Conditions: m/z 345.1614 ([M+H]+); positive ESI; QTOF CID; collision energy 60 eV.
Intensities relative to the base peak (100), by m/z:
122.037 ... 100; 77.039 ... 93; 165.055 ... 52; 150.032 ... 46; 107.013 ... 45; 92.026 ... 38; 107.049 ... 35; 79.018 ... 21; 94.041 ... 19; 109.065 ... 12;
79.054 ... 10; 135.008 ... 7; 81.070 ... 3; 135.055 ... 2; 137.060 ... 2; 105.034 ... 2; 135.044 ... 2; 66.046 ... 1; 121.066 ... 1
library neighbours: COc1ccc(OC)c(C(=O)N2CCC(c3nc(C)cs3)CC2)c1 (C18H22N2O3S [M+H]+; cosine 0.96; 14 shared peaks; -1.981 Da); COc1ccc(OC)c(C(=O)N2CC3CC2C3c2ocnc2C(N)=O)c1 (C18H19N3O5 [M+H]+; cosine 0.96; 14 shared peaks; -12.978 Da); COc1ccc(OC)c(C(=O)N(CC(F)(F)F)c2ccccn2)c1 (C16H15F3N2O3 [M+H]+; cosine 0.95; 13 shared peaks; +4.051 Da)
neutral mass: 344.1536
candidate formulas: C20H25O3P (0.0 ppm), C19H21FN2O3 (+1.5 ppm), C15H20N8S (+2.8 ppm); 63 CHNOPSFCl formulas within 10 ppm
formula: C19H21FN2O3
smiles: COc1ccc(OC)c(C(=O)Nc2c(F)cccc2N2CCCC2)c1
